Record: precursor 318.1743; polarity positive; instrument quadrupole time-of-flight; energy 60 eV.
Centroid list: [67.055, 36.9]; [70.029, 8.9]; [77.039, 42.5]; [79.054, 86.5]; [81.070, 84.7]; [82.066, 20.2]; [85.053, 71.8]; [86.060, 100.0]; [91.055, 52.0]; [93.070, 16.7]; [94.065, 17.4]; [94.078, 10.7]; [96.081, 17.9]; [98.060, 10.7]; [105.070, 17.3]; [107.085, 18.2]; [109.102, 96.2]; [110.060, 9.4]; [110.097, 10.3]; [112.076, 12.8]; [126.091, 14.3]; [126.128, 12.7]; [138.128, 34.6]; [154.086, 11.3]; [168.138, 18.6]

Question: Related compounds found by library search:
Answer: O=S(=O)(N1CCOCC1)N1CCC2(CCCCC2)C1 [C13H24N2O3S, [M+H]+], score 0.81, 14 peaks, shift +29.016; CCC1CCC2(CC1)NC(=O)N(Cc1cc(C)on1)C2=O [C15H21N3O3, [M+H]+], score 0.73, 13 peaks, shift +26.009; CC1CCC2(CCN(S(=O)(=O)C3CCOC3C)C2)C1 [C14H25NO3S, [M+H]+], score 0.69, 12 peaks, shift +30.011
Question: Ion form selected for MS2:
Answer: [M+H]+
Question: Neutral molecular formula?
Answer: C15H27NO4S
Question: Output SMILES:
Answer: CC(C)S(=O)(=O)CC(=O)N1CCOC2(CCCCCC2)C1
